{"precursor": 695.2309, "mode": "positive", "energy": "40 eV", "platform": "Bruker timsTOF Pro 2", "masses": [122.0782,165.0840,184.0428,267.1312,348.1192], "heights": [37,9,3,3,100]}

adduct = [2M+H]+
formula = C14H19F2N3O3S
rdbe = 6
smiles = CC(NC(=O)N1CCCC1C(F)F)c1cccc(S(N)(=O)=O)c1
